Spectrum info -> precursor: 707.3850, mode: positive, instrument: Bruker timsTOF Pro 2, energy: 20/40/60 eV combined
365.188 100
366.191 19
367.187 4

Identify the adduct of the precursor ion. [2M+Na]+. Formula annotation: C17H30N2O3S.
